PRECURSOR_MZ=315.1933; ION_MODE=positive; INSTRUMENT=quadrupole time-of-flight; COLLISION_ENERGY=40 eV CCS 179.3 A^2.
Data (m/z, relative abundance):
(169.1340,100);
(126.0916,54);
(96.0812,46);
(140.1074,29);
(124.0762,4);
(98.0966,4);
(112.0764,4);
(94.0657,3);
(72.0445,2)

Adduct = [M+H]+
Fragments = 169.1340 C9H17N2O+; 140.1074 C8H14NO+; 126.0916 C7H12NO+; 124.0762 C7H10NO+; 96.0812 C6H10N+
Formula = C16H22N6O
Groups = amide, tertiary amine, benzene ring, piperidine
Smiles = CCNC(=O)C1CCN(Cc2nnnn2-c2ccccc2)CC1
Name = N-ethyl-1-[(1-phenyl-1H-1,2,3,4-tetrazol-5-yl)methyl]piperidine-4-carboxamide
